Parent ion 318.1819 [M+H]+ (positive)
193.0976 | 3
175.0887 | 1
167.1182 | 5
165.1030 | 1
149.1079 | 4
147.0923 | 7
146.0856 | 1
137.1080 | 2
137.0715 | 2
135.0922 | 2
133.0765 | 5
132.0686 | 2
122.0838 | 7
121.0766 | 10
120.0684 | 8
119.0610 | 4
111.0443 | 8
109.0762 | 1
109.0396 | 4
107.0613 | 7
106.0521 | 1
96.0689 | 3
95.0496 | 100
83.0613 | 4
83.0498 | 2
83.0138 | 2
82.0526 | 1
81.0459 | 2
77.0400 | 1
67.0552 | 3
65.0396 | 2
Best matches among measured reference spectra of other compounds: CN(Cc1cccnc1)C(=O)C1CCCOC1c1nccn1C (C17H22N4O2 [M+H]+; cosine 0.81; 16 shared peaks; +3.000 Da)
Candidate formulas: C17H23N3O3 (+2.2 ppm), C15H28NO4P (-3.1 ppm), C17H23F4N (-6.4 ppm), C17H26ClF2N (+7.7 ppm), C14H27N3O3S (-8.5 ppm); 22 CHNOPSFCl formulas within 10 ppm
Elemental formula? C17H23N3O3
Best-matching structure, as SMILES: Cc1ccc(CN(C)C(=O)C2CCCOC2c2nccn2C)o1
Instrument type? Bruker timsTOF Pro 2
Which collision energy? 60 eV
CCS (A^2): 169.7
